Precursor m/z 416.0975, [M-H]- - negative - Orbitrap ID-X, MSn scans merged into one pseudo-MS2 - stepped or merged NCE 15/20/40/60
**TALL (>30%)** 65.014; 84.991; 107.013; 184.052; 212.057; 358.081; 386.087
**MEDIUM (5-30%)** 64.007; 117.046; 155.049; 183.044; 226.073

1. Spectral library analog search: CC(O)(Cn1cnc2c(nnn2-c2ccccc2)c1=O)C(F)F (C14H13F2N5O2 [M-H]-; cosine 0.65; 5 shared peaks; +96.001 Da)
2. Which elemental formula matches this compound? C19H14F3N5O3
3. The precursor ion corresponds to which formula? C19H13F3N5O3-
4. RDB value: 14
5. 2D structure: O=c1c2nnn(-c3ccccc3)c2ncn1CC(O)c1ccc(OC(F)(F)F)cc1
